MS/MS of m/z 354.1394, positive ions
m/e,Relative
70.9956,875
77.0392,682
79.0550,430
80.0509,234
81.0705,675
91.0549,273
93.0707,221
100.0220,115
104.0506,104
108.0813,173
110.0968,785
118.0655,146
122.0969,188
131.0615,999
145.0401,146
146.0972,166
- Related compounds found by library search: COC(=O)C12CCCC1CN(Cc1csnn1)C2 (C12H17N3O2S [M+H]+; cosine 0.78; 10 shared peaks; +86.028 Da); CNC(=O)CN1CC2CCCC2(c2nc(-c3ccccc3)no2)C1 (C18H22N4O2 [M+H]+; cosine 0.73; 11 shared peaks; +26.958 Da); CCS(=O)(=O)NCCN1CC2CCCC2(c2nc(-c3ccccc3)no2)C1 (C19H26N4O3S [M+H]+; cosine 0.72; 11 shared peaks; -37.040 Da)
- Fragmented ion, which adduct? [M+H]+
- Predicted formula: C18H19N5OS
- What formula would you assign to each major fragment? 131.0615 C8H7N2+, 122.0969 C8H12N+, 110.0968 C7H12N+, 93.0707 C7H9+, 91.0549 C7H7+, 81.0705 C6H9+, 79.0550 C6H7+, 77.0392 C6H5+
- Hallmark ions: 77.0392 = phenyl
- Structure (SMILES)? c1ccc(-c2noc(C34CCCC3CN(Cc3csnn3)C4)n2)cc1
- Instrument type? Bruker timsTOF Pro 2
- Collision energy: 60 eV
- CCS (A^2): 183.6
